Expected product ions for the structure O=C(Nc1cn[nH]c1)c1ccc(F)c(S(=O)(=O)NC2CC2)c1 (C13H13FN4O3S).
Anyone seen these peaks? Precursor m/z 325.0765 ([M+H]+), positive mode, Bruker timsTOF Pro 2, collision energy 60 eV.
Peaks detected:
mz=75.023, height=8, label=C6H3+
mz=77.039, height=6, label=C6H5+
mz=94.022, height=92, label=C6H3F+
mz=101.039, height=19
mz=102.034, height=7
mz=103.055, height=4
mz=107.030, height=3, label=C7H4F+
mz=122.016, height=100
mz=129.045, height=8
mz=131.029, height=3
mz=132.025, height=23
mz=134.039, height=3
mz=149.051, height=10
mz=150.035, height=6
mz=159.037, height=12
mz=205.064, height=4
